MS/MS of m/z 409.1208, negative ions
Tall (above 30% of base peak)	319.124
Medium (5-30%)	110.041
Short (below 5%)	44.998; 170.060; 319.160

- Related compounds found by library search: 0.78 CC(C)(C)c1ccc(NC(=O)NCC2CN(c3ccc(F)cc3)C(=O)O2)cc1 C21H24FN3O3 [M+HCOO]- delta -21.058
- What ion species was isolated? [M+HCOO]-
- Formula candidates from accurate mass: C21H17FN2O3 (+0.8 ppm), C13H27ClF2N2OS2 (+1.3 ppm), C12H27F2N2O2PS2 (+1.7 ppm), C10H26Cl2N6O2S (+3.0 ppm); 56 CHNOPSFCl formulas within 5 ppm
- What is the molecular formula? C21H17FN2O3
- Which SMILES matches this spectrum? O=C(NCC1CN(c2ccc(F)cc2)C(=O)O1)c1cccc2ccccc12
- Instrument: Orbitrap ID-X
- Energy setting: NCE 20%
